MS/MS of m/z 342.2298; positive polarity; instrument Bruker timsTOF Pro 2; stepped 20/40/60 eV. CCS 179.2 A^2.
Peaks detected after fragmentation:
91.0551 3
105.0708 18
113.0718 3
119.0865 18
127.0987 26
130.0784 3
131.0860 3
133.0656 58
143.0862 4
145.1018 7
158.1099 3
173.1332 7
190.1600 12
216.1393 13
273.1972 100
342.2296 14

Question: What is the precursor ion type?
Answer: [M+H]+
Question: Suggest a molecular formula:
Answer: C19H27N5O
Question: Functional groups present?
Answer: urea; benzene ring; piperidine
Question: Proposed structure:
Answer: Cc1cccc(C2CCCCN2C(=O)NC(C)Cn2cncn2)c1C
Question: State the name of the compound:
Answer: 2-(2,3-dimethylphenyl)-N-[1-(1H-1,2,4-triazol-1-yl)propan-2-yl]piperidine-1-carboxamide
